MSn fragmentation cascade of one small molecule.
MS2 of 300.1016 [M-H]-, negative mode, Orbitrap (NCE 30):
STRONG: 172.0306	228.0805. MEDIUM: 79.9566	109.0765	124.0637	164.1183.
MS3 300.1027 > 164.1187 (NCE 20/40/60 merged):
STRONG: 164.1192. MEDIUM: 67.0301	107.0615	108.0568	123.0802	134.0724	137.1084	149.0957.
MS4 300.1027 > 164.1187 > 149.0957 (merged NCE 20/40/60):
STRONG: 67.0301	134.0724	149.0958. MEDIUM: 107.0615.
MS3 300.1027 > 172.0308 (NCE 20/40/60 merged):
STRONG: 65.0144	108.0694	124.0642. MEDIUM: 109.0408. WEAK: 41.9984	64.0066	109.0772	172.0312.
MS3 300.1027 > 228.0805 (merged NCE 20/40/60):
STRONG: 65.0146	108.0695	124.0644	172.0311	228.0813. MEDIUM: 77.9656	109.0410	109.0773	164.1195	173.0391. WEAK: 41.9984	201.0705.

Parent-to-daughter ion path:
C12H18N3O4S- -(C6H10NO2)-> C6H8N2O2S-
C12H18N3O4S- -(C3H4O2)-> C9H14N3O2S-
{"formula": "C12H19N3O4S", "smiles": "CC(C)c1ncc(S(=O)(=O)N(CCC(=O)O)C2CC2)[nH]1"}
